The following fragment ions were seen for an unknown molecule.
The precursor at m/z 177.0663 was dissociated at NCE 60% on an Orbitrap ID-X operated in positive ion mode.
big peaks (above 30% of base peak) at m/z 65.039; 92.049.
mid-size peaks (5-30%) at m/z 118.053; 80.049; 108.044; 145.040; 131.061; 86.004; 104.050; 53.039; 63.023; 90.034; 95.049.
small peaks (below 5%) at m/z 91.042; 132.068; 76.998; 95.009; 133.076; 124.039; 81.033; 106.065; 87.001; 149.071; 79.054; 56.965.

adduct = [M+H]+
formula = C9H8N2O2
groups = carboxylic acid; benzene ring; pyrazole
smiles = Cc1[nH]nc2ccc(C(=O)O)cc12
